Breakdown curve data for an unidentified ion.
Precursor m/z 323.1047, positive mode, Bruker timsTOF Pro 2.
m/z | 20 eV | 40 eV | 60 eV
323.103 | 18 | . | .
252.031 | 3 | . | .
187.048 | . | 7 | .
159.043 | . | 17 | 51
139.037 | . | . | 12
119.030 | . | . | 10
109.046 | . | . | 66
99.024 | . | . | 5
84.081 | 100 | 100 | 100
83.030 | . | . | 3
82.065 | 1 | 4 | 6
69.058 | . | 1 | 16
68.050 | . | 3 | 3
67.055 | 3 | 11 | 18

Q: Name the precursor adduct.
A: [M+H]+
Q: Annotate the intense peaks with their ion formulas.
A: 159.043 C8H6F3+, 84.081 C5H10N+, 69.058 C4H7N+, 67.055 C5H7+
Q: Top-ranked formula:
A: C13H17F3N2O2S
Q: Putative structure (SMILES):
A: Cc1ccc(S(=O)(=O)NC(CN)C2CC2)cc1C(F)(F)F
